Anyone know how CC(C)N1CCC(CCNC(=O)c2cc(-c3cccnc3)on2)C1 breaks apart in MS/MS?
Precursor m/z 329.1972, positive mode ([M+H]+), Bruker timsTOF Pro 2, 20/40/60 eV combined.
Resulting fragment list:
[78.034, 3] C5H4N+
[96.081, 5] C6H10N+
[98.097, 25] C6H12N+
[106.029, 9]
[141.103, 11] C7H13N2O+
[147.056, 17] C8H7N2O+
[173.035, 17] C9H5N2O2+
[183.150, 7] C10H19N2O+
[270.125, 7] C15H16N3O2+
[287.151, 7] C15H19N4O2+
[329.198, 100] C18H25N4O2+
CCS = 188.2
